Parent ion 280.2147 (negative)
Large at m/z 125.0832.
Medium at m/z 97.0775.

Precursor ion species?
[M-H]-
Neutral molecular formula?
C14H27N5O
Give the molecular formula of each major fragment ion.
125.0832 C5H9N4-
What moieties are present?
amide
SMILES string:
CC(C(=O)NC(C)C(C)(C)C)n1nnnc1C(C)(C)C
Instrument:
Bruker timsTOF Pro 2
Energy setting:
40 eV
Collision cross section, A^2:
169.0
